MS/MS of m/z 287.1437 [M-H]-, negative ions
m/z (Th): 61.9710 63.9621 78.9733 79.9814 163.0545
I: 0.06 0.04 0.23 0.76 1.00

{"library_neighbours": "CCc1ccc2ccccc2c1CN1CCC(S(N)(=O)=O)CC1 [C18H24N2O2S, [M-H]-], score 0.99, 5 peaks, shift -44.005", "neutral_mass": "288.1508", "formula": "C13H24N2O3S", "fragments": "163.0545 C5H11N2O2S-; 79.9814 H2NO2S-; 78.9733 HNO2S-; 63.9621 O2S-; 61.9710 NOS-", "smiles": "O=S(N)(=O)C1CCCN(C(=O)CC(C)(C)C2CC2)C1", "instrument": "Bruker timsTOF Pro 2", "collision_energy": "40 eV", "ccs": "170.8"}
